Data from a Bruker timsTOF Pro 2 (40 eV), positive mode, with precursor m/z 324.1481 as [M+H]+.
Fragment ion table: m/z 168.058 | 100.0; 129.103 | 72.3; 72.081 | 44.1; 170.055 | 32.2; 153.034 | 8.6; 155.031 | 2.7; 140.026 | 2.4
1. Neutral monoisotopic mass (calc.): 323.1401
2. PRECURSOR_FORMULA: C16H23ClN3O2+
3. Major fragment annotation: 168.058 C9H11ClN+; 129.103 C6H13N2O+; 72.081 C4H10N+
4. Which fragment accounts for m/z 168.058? C9H11ClN+
5. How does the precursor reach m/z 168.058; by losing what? C7H12N2O2
6. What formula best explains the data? C16H22ClN3O2
7. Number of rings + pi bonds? 7
8. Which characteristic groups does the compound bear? amide, aniline nitrogen, benzene ring, pyrrolidine, aryl chloride
9. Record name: 2-[(3-chloro-4-ethylphenyl)amino]-N-[2-oxo-2-(pyrrolidin-1-yl)ethyl]acetamide
10. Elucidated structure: CCc1ccc(NCC(=O)NCC(=O)N2CCCC2)cc1Cl
